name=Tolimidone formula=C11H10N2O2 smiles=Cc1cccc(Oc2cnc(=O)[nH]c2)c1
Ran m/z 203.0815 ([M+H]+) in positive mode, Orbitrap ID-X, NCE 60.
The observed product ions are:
[65.039,11],
[69.021,12],
[91.054,50],
[95.049,10],
[103.054,100],
[105.070,59],
[109.065,16],
[115.054,10],
[117.057,48],
[118.065,17],
[120.081,11],
[130.065,23],
[146.060,13],
[158.060,64],
[160.076,17],
[186.055,44]
